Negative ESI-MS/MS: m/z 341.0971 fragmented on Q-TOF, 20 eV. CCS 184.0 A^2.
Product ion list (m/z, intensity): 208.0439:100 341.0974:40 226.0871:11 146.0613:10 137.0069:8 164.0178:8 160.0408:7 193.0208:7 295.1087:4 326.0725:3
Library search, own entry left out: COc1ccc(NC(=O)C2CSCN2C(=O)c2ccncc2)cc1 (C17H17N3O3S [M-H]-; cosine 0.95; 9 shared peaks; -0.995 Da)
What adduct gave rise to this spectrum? [M-H]-
Give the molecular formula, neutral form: C18H18N2O3S
Label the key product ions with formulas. 326.0725 C17H14N2O3S-; 295.1087 C17H15N2O3-; 208.0439 C10H10NO2S-; 193.0208 C9H7NO2S-; 164.0178 C8H6NOS-; 160.0408 C9H6NO2-; 146.0613 C9H8NO-
Output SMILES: COc1ccc(NC(=O)C2CSCN2C(=O)c2ccccc2)cc1
